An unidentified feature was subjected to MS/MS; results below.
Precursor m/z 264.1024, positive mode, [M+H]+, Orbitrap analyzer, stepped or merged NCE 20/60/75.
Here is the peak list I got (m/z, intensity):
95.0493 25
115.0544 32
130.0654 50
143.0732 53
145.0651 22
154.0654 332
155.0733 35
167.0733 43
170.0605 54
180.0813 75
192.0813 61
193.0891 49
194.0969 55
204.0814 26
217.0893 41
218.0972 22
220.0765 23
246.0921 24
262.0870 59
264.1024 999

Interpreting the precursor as [M+H]+ gives M = 264.1024 - 1.0073, i.e. 263.0951 Da.
Mass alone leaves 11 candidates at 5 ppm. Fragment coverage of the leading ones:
C8H15FN5O2P +1.5 ppm, 100%
C17H13NO2 +1.9 ppm, 100%
C14H14FNO3 -2.5 ppm, 60%
C7H11F2N7O2 +3.4 ppm, 96%
Parsimony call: C17H13NO2 (+1.9 ppm, RDBE 12) beats C8H15FN5O2P, which covers the fragments equally but needs more heteroatom kinds.
Main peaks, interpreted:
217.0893 C16H11N+, loss of CH3O2
155.0733 C11H9N+, loss of C6H5O2
154.0654 C11H8N+, loss of C6H6O2
130.0654 C9H8N+, loss of C8H6O2
What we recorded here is RV01, with formula C17H13NO2 and SMILES Oc1cc(O)cc(C=Cc2ccnc3ccccc23)c1.
